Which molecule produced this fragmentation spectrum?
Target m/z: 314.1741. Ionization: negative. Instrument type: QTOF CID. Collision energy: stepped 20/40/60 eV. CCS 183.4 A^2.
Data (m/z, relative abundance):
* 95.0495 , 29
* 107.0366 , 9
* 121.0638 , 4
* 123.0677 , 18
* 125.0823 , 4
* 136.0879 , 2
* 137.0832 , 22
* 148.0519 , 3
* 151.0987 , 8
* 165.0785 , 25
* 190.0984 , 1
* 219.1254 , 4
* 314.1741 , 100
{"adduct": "[M-H]-", "formula": "C15H21N7O", "groups": "amide; tertiary amine; pyridine", "smiles": "Cc1nnc2n1CC(C(=O)Nc1ccc(N(C)C)nc1)N(C)C2"}
